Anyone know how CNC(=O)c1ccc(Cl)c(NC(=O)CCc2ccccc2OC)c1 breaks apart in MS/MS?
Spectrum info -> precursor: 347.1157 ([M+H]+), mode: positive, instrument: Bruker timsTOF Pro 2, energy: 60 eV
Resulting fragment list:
30-100%	91.055 [C7H7+]
5-30%	128.027 [C6H7ClN+], 121.065 [C8H9O+], 105.070 [C8H9+], 93.071 [C7H9+], 77.039 [C6H5+]
0-5%	154.006 [C7H5ClNO+], 135.081 [C9H11O+], 126.011 [C6H5ClN+], 103.055 [C8H7+], 93.057, 92.050 [C6H6N+], 90.035 [C6H4N+], 79.055 [C6H7+], 65.039 [C5H5+]
